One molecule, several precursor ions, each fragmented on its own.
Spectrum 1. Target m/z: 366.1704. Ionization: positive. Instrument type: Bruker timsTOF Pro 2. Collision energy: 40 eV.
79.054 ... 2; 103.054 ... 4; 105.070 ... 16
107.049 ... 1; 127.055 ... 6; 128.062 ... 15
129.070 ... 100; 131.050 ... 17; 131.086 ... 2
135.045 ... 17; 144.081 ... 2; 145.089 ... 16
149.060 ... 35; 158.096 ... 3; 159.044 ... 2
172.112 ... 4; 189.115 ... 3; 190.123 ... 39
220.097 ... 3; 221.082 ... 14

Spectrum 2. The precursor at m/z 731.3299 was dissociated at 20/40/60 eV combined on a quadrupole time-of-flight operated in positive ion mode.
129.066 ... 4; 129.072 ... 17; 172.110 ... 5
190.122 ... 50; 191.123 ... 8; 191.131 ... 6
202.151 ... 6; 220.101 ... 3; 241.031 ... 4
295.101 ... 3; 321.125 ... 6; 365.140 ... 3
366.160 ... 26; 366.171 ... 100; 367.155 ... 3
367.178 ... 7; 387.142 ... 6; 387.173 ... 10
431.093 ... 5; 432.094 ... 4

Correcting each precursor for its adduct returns 365.1631 from 366.1704 as [M+H]+, 365.1613 from 731.3299 as [2M+H]+.
Formula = C22H23NO4
Fragments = from the [M+H]+ precursor, 190.123 C12H16NO+; 149.060 C9H9O2+; 135.045 C8H7O2+; 131.050 C9H7O+; 129.070 C10H9+
Smiles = O=C(CCc1ccc(C(=O)O)cc1)N1CCOC2(CCc3ccccc32)C1
